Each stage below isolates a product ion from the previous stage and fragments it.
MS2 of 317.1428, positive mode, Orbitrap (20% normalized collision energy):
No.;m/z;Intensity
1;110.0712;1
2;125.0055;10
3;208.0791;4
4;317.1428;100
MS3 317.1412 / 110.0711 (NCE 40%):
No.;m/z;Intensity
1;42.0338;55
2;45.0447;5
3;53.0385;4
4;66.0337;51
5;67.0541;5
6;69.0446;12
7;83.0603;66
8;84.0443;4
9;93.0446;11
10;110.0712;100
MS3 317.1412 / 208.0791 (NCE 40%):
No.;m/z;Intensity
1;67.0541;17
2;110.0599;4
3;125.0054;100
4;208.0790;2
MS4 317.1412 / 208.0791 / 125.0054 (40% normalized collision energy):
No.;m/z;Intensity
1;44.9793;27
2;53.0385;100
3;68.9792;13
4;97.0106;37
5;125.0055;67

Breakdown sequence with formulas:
C16H21N4OS+, minus C11H13NOS gives C5H8N3+
C16H21N4OS+, minus C5H7N3 gives C11H14NOS+, minus C5H9N gives C6H5OS+
Precursor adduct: [M+H]+
What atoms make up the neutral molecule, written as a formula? C16H20N4OS
Structure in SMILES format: Cc1csc(C(=O)N2CCC(Nc3cc(C)ncn3)CC2)c1
